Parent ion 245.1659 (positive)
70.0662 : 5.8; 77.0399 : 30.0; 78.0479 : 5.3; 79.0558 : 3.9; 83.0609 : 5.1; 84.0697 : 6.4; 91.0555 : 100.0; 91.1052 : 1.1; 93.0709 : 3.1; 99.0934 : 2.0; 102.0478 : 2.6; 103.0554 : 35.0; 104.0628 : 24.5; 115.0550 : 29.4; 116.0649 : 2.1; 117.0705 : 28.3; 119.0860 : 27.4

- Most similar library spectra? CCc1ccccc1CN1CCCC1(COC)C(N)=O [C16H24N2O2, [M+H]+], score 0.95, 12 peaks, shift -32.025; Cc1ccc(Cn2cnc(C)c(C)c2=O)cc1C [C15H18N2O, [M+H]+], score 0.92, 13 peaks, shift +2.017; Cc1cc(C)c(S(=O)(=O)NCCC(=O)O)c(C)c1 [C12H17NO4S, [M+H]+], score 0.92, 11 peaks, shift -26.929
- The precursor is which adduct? [M+H-H2O]+
- Exact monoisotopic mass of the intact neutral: 262.1681
- Candidate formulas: C12H23FN2O3 (-0.3 ppm), C14H27ClO2 (-2.9 ppm), C15H22N2O2 (+4.0 ppm), C10H23ClN6 (+7.3 ppm), C10H20F2N6 (-9.8 ppm); 9 CHNOPSFCl formulas within 10 ppm
- What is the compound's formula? C15H22N2O2
- Formula, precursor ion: C15H21N2O+
- Which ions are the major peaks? 117.0705 C9H9+; 115.0550 C9H7+; 103.0554 C8H7+; 91.0555 C7H7+; 77.0399 C6H5+
- SMILES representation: Cc1cccc(OCCC(=O)N2CCC(N)C2)c1C
- MS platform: Bruker timsTOF Pro 2
- CE: 60 eV
- CCS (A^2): 178.8
